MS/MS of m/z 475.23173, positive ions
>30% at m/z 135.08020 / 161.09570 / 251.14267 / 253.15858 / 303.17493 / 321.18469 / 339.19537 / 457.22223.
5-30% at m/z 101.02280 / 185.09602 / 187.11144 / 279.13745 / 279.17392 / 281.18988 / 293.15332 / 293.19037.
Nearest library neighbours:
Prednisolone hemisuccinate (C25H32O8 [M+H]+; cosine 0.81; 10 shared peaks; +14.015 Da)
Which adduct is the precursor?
[M+H]+
Anyone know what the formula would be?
C26H34O8
Assign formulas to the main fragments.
339.19537 C22H27O3+, 321.18469 C22H25O2+, 303.17493 C22H23O+, 253.15858 C18H21O+, 161.09570 C11H13O+
Which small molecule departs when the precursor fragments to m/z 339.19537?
C4H8O5
Rings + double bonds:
10
Classification:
Pregnane steroids
Identify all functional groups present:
carboxylic acid; ester; ketone; alcohol; steroid-type tetracycle
Q: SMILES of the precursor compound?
CC1CC2C(C(O)CC3(C)C2CCC3(O)C(=O)COC(=O)CCC(=O)O)C2(C)C=CC(=O)C=C12
Molecule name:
Methylprednisolone hemisuccinate
Instrument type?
Orbitrap ID-X
Which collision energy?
15% (normalized)
